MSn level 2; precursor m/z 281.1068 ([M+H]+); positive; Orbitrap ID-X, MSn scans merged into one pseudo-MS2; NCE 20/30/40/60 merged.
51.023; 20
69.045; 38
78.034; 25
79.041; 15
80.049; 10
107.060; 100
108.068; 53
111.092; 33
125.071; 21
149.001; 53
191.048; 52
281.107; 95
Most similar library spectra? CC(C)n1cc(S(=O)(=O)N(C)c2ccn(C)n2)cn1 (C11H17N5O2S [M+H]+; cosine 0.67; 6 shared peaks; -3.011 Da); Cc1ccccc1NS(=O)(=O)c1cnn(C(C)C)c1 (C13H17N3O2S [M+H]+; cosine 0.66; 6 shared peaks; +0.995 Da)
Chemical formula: C12H16N4O2S
Write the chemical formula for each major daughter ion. 111.092 C6H11N2+; 108.068 C6H8N2+; 107.060 C6H7N2+; 80.049 C5H6N+; 79.041 C5H5N+; 78.034 C5H4N+; 69.045 C3H5N2+
Can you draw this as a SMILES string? CC(C)n1cnc(S(=O)(=O)N(C)c2cccnc2)c1
